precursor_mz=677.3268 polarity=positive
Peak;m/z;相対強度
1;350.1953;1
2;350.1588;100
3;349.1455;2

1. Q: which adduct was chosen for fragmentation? [2M+Na]+
2. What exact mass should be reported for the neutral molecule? 327.1695
3. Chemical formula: C17H21N5O2
4. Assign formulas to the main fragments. 350.1588 C17H21N5NaO2+
5. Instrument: Bruker timsTOF Pro 2
6. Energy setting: 40 eV
7. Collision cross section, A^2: 254.5
